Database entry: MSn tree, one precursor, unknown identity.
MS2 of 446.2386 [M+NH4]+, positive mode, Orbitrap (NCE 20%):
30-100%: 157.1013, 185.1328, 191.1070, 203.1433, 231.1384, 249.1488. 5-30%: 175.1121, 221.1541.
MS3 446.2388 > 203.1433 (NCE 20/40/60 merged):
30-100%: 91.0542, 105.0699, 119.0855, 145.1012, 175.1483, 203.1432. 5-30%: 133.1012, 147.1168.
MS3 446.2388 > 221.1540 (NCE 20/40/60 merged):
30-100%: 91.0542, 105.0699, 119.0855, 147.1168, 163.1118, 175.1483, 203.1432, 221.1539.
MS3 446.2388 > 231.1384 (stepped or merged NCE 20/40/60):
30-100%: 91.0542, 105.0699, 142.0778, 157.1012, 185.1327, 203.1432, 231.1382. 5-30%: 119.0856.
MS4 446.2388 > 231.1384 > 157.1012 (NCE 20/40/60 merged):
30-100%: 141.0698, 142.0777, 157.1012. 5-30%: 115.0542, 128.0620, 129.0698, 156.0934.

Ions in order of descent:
C21H36NO9+ -(C7H17NO8)-> C14H19O+
C21H36NO9+ -(C7H15NO7)-> C14H21O2+
C21H36NO9+ -(C6H17NO7)-> C15H19O2+ -(C3H6O2)-> C12H13+
Q: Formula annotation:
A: C21H32O9
Q: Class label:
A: Lipids and lipid-like molecules > Prenol lipids > Terpene glycosides
Q: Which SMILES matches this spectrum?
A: C=CC1(C)CC(O)C2C(C)C(=O)OC2C1C(C)=COC1OC(CO)C(O)C(O)C1O
